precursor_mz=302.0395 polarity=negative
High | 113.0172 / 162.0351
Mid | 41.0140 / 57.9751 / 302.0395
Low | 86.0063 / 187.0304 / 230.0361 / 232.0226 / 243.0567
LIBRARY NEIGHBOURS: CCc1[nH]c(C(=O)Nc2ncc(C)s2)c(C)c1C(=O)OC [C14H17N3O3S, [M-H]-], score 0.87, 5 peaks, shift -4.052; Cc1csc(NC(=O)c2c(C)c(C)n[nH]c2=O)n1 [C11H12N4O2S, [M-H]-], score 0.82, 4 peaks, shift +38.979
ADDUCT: [M-H]-
CANDIDATE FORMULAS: C14H10FN3O2S (-3.3 ppm), C8H18ClN3O3S2 (-3.4 ppm), C6H12ClF2N7OS (-4.2 ppm), C7H15FN3O5PS (+4.5 ppm), C15H14NO2PS (-5.0 ppm); 29 CHNOPSFCl formulas within 5 ppm
FORMULA: C14H10FN3O2S
SMILES: Cc1cnc(NC(=O)c2c[nH]c3c(F)cccc3c2=O)s1
INSTRUMENT: Orbitrap ID-X
COLLISION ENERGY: NCE 45
